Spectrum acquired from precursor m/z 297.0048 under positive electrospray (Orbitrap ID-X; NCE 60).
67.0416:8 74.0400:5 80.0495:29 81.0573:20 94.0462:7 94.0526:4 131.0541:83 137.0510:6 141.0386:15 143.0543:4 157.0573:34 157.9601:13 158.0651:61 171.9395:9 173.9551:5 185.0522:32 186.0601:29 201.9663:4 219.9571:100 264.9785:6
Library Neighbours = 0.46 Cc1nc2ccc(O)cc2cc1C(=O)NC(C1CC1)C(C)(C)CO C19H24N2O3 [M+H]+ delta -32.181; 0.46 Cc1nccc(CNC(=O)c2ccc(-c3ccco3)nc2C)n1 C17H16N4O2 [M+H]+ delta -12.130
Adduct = [M+H]+
Neutral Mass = 295.9972
Formula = C9H11BrF2N2O2
Rdbe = 4
Groups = ester; methoxy; primary amine; aryl bromide
Smiles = COC(=O)c1cc(Br)cn1CC(F)(F)CN
